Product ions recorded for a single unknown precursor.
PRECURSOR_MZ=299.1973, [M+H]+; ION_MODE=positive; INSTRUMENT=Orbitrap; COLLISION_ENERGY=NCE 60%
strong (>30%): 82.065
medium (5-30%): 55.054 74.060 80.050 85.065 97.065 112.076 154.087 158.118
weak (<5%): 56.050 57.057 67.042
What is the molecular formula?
C15H26N2O4
2D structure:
CON1CCC(C(=O)N2CCOC(C3CCCO3)C2)CC1
